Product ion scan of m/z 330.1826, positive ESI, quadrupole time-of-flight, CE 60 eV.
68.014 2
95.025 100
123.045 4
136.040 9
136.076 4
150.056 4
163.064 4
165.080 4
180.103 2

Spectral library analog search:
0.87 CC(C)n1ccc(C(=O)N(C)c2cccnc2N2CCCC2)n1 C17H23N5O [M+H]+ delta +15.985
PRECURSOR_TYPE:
[M+H]+
What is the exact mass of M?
329.1739
Which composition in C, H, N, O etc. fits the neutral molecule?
C18H23N3O3
MS2 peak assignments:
150.056 C8H8NO2+; 136.040 C7H6NO2+; 95.025 C4H3N2O+
Which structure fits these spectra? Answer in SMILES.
COc1ccc2c(c1)N(C(=O)c1cnn(CC(C)C)c1)CC(C)O2
